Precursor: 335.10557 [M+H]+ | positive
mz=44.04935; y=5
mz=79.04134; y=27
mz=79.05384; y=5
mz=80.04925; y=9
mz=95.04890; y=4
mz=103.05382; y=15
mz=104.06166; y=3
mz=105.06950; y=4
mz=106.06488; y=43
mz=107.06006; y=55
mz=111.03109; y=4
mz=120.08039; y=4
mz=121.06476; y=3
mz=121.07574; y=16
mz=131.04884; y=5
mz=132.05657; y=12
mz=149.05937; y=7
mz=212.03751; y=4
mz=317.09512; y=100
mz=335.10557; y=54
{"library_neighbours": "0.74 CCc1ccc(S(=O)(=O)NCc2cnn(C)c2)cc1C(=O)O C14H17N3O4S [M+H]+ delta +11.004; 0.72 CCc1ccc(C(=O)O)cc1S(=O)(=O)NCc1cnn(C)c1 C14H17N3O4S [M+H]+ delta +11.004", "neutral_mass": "334.0987", "formula": "C16H18N2O4S", "smiles": "CCc1ccc(S(=O)(=O)NC(C)c2cccnc2)cc1C(=O)O", "instrument": "Orbitrap ID-X, MSn scans merged into one pseudo-MS2", "collision_energy": "NCE 20/30/40/60 merged"}
